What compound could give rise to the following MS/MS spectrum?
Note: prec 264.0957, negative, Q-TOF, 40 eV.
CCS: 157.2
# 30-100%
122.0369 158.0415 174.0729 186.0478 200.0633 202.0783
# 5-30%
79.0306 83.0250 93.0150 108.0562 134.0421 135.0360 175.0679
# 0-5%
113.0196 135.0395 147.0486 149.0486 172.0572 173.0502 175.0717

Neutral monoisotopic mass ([M-H]-): 264.0957 + 1.0073 = 265.1030 Da
10 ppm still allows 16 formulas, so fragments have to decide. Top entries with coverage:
C13H13F2N3O +1.2 ppm, 99%
C9H20N3O2PS +6.0 ppm, 97%
C8H16FN5O2S +7.9 ppm, 95%
Fragment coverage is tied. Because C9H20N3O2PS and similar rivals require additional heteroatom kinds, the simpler C13H13F2N3O is chosen (+1.2 ppm; RDBE 8).
Fragment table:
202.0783 C11H9FN3-, loss of C2H3FO
200.0633 C11H7FN3-, loss of C2H5FO
186.0478 C10H5FN3-, loss of C3H7FO
174.0729 C11H9FN-, loss of C2H3FN2O
122.0369 C5H4N3O-, loss of C8H8F2
Match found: C13H13F2N3O / c1cc(F)cc(Cn2ncc(C)c2NC(C)=O)c1F
